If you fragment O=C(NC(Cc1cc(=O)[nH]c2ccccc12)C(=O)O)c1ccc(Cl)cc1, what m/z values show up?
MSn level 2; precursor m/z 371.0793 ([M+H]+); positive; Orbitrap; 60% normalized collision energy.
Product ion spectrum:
major (over 30%): 216.0654 / 170.0600 / 138.9944
moderate (5 to 30%): 198.0548 / 154.0650 / 142.0650 / 139.0057 / 129.0100
